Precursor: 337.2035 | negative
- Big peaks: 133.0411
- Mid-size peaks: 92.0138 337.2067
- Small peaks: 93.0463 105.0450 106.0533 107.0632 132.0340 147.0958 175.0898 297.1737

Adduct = [M-H]-
Formula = C20H26N4O
Fragments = 297.1737 C17H21N4O-, 133.0411 C7H5N2O-, 132.0340 C7H4N2O-, 107.0632 C6H7N2-
Rdbe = 10
Smiles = CC1CN(Cc2ccccc2)CCCN1C(=O)C1CC1c1c[nH]cn1
Instrument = Bruker timsTOF Pro 2
Collision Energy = 40 eV
Ccs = 194.1
